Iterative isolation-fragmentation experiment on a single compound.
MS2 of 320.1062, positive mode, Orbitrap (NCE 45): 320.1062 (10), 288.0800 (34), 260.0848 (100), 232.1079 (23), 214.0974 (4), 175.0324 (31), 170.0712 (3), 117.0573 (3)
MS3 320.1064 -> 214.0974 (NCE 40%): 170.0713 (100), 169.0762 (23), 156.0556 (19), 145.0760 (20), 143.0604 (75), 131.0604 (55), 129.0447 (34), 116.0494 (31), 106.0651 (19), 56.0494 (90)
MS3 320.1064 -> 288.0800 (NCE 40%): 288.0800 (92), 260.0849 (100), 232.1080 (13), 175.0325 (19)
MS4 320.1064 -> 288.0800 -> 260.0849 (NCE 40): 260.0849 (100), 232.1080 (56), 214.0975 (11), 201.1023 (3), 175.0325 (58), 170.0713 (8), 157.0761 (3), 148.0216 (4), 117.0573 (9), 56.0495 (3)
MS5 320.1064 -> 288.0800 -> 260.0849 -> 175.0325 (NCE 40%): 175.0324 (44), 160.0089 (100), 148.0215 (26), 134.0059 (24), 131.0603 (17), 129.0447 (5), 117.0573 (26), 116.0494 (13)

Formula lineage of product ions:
C15H18N3O3S+ -(C3H6O2S)-> C12H12N3O+
C15H18N3O3S+ -(CH4O)-> C14H14N3O2S+ -(CO)-> C13H14N3OS+ -(C4H7NO)-> C9H7N2S+
1. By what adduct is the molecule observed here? [M+H]+
2. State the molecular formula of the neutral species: C15H17N3O3S
3. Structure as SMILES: COC(=O)CSc1nc(N2CCOCC2)c2ccccc2n1
